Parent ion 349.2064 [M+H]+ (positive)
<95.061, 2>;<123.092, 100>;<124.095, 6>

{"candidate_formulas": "C18H28N4OS (+2.1 ppm), C13H28F4N4S (+5.9 ppm), C20H29ClN2O (+6.6 ppm), C19H29N2O2P (+7.1 ppm), C17H27F3N2O2 (-9.6 ppm); 31 CHNOPSFCl formulas within 10 ppm", "formula": "C18H28N4OS", "precursor_ion": "C18H29N4OS+", "fragments": "123.092 C7H11N2+", "groups": "tertiary amine; morpholine; pyrazole; thiazole", "smiles": "CCc1nn(C)cc1CN1CCOC(c2nc(C(C)(C)C)cs2)C1", "instrument": "Bruker timsTOF Pro 2", "collision_energy": "40 eV", "ccs": "182.2"}
